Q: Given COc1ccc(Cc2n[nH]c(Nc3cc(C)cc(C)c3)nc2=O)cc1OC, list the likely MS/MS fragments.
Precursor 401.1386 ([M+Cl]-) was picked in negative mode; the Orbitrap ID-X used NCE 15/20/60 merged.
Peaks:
strong (>30%): 145.076 365.160 [C20H21N4O3-]
medium (5-30%): 41.998 [CNO-] 146.024 335.113 [C18H15N4O3-]
weak (<5%): 44.998 147.032 161.023 187.037 292.108 321.134 [C18H17N4O2-] 349.129 [C19H17N4O3-]
